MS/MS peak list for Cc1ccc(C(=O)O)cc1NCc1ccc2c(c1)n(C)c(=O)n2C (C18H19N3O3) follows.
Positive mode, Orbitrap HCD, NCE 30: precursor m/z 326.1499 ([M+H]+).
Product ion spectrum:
+++ (> 30 %) at m/z 175.0867 [C10H11N2O+].
++ (5–30 %) at m/z 163.0866 [C9H11N2O+], 164.0706 [C9H10NO2+].
+ (≤ 5 %) at m/z 127.0865, 181.1339.
